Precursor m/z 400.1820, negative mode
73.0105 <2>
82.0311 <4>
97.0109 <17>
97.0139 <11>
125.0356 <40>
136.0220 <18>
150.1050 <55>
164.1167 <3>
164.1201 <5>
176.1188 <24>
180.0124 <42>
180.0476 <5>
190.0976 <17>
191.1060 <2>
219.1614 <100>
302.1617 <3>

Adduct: [M-H]-
Candidate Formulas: C21H33Cl2NO2 (+1.1 ppm), C18H21F2N9 (+1.2 ppm), C20H27N5O2S (+1.8 ppm), C16H32FNO7S (+2.3 ppm), C12H28FN7O5S (+9.0 ppm); 83 CHNOPSFCl formulas within 10 ppm
Formula: C20H27N5O2S
Fragments: 219.1614 C12H19N4-; 180.0124 C8H6NO2S-; 176.1188 C10H14N3-; 150.1050 C8H12N3-; 125.0356 C5H5N2O2-
Rdbe: 10
Groups: amide; piperazine; thiophene; pyrimidine
Smiles: Cc1cc(N2CCN(C(=O)CNC(=O)c3ccc(C)s3)CC2)nc(C(C)C)n1
Instrument: Bruker timsTOF Pro 2
Collision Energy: 40 eV
Ccs: 206.9
